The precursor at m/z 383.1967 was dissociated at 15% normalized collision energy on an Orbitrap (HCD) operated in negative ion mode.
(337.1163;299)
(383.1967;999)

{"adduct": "[M+Cl]-", "formula": "C17H28N6O2", "rdbe": "7", "smiles": "O=C(NCC1(N2CCOCC2)CCCCC1)N1CCn2cnnc2C1"}
